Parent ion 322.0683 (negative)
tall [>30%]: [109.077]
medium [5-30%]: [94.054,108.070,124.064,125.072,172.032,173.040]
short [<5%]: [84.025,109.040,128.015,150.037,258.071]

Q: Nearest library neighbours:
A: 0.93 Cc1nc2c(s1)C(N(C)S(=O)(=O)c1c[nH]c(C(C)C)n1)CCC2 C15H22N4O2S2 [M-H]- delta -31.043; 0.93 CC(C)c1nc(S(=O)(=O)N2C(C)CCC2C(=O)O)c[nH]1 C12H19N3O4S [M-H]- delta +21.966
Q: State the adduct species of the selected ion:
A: [M-H]-
Q: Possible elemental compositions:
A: C11H15F2N3O4S (+1.4 ppm), C12H8F3N7O (+4.1 ppm), C17H10F5N (+6.9 ppm); 76 CHNOPSFCl formulas within 10 ppm
Q: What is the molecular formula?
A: C11H15F2N3O4S
Q: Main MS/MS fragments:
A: 150.037 C5H6F2NO2-, 109.077 C6H9N2-, 108.070 C6H8N2-, 94.054 C5H6N2-
Q: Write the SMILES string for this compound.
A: FC1(F)CC(C(=O)O)N(S(=O)(=O)c2c[nH]c(C(C)C)n2)C1
Q: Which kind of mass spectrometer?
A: Bruker timsTOF Pro 2
Q: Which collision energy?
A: 40 eV
Q: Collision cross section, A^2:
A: 163.8
